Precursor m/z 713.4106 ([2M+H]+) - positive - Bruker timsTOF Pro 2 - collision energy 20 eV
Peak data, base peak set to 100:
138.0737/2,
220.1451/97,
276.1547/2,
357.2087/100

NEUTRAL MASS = 356.2012
FORMULA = C20H25FN4O
